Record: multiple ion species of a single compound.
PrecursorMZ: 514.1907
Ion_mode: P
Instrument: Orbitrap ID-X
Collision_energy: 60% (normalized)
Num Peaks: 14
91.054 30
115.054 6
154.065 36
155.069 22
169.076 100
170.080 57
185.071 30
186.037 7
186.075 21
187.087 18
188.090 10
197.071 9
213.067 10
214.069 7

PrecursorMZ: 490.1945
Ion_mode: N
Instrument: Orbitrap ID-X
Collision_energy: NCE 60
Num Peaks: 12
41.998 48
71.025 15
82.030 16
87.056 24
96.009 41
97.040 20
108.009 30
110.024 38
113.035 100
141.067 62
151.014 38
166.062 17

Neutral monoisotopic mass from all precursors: 491.2015 from 514.1907 as [M+Na]+, 491.2018 from 490.1945 as [M-H]-.
1. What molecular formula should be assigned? C22H29N5O8
2. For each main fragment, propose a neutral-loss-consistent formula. from the [M-H]- precursor, 151.014 C6H3N2O3-, 141.067 C6H9N2O2-, 113.035 C4H5N2O2-, 96.009 C4H2NO2-, 41.998 CNO-
3. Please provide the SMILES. CCOC(=O)C=CC(=O)N(CC(N)=O)NC(=O)C(C)NC(=O)C(C)NC(=O)OCc1ccccc1
